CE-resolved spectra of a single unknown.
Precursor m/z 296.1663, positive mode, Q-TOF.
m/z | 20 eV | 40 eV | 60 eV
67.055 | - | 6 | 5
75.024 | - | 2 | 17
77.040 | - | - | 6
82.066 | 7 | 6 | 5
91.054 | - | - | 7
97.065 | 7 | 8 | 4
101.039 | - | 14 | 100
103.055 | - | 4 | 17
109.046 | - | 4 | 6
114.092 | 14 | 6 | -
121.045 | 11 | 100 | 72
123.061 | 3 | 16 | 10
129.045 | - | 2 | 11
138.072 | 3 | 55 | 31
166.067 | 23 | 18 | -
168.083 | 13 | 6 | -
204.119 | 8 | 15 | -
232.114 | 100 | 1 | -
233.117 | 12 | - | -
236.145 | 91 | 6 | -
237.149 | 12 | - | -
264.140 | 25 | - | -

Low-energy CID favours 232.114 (C14H15FNO+), whereas high-energy CID favours 101.039 (C8H5+).
{"adduct": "[M+H]+", "fragments": "264.140 C15H19FNO2+, 236.145 C14H19FNO+, 232.114 C14H15FNO+, 204.119 C13H15FN+, 168.083 C9H11FNO+, 166.067 C9H9FNO+, 138.072 C8H9FN+, 123.061 C8H8F+", "formula": "C16H22FNO3", "smiles": "COC1CCCC1NC(=O)C(C)(OC)c1ccccc1F", "name": "2-(2-fluorophenyl)-2-methoxy-N-(2-methoxycyclopentyl)propanamide"}
